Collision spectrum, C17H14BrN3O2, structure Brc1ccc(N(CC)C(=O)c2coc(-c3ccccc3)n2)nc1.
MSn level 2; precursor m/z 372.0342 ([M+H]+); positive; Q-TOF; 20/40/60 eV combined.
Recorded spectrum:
{"masses": [77.0394, 89.0393, 105.0339, 116.0500, 144.0449, 171.0560, 172.0401, 190.0507, 199.0874, 212.9656, 240.9969, 344.0036, 372.0347], "heights": [4, 17, 10, 100, 28, 13, 93, 5, 7, 2, 2, 4, 73]}
Ion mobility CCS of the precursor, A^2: 177.4
